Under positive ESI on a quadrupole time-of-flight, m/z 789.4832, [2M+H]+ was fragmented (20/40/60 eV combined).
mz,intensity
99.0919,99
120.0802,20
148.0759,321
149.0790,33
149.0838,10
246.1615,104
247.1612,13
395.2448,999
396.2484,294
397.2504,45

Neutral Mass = 394.2369
Formula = C23H30N4O2
Smiles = C(C(=O)Nc1c(C)cccc1C)N1CCN(C(=O)c2cccc(N(C)C)c2)CC1
